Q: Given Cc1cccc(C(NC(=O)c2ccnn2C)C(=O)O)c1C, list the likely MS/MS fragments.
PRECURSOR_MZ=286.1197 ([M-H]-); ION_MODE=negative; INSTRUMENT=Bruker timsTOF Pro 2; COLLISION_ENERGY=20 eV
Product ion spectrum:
mz,intensity,formula
242.131,100,C14H16N3O-
242.123,23,
132.081,18,C9H10N-
81.046,17,C4H5N2-
Ion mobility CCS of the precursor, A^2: 260.2
